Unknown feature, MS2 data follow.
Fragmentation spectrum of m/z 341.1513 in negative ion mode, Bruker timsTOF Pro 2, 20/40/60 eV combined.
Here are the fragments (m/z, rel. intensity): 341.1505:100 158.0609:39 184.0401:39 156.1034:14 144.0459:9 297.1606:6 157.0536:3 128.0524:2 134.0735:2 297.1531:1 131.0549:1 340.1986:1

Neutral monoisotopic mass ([M-H]-): 341.1513 + 1.0073 = 342.1586 Da
Candidate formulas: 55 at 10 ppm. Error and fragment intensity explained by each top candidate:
C19H22N2O4 +1.8 ppm, 98%
C14H23ClN6O2 +4.3 ppm, 97%
C13H23N6O3P +4.8 ppm, 97%
C12H19FN8O3 +6.3 ppm, 98%
Result: C19H22N2O4 (+1.8 ppm, RDBE 10). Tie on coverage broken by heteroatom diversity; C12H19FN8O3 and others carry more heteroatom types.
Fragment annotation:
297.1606 C18H21N2O2-, loss of carbon dioxide (CO2)
184.0401 C11H6NO2-, loss of C8H15NO2
158.0609 C10H8NO-, loss of C9H13NO3
157.0536 C10H7NO-, loss of C9H14NO3
156.1034 C8H14NO2-, loss of C11H7NO2
144.0459 C9H6NO-, loss of C10H15NO3
Pretty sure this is O=C(O)CC1CCCN(C(=O)Cn2ccc(=O)c3ccccc32)CC1 - formula checks out as C19H22N2O4.
